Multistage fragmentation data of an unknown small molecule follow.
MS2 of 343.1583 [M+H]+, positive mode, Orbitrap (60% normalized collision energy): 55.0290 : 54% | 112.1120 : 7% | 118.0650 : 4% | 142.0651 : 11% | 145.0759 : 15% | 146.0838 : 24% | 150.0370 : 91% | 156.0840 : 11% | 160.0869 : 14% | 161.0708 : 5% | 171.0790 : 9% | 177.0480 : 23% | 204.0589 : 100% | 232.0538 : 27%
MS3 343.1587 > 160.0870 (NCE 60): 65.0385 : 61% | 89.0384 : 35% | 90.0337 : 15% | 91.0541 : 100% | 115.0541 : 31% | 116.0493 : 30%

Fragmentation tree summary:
C18H23N4OS+ -(C9H13NOS)-> C9H10N3+
{"formula": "C18H22N4OS", "smiles": "Cc1ccc(-n2cnnc2SCC(=O)N2CCC(C3CC3)C2)cc1"}
